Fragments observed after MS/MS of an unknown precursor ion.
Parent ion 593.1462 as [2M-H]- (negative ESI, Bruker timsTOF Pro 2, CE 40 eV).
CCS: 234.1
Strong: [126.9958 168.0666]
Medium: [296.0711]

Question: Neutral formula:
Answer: C14H16ClNO4
Question: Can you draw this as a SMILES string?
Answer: O=C(CCCOc1ccccc1Cl)NC1(C(=O)O)CC1
